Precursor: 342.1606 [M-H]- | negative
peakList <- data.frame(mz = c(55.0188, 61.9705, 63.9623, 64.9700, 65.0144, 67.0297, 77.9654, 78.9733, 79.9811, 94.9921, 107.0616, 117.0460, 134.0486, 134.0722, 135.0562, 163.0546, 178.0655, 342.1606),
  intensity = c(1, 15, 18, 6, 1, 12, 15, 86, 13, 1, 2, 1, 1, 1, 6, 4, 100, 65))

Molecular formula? C14H25N5O3S. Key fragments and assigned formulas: 178.0655 C5H12N3O2S-, 135.0562 C7H7N2O-, 79.9811 H2NO2S-, 78.9733 HNO2S-, 77.9654 NO2S-, 67.0297 C3H3N2-, 63.9623 O2S-, 61.9705 NOS-. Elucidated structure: CN1CCN(S(=O)(=O)NC2CC(Cn3cccn3)CC2O)CC1. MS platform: Orbitrap ID-X, MSn scans merged into one pseudo-MS2. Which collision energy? stepped or merged NCE 20/40/45/60.
